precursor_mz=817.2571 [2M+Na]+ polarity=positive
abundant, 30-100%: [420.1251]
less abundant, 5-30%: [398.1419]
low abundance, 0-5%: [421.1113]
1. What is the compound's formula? C20H17F2N5O2
2. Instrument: Bruker timsTOF Pro 2
3. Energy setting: 40 eV
4. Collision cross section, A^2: 265.6
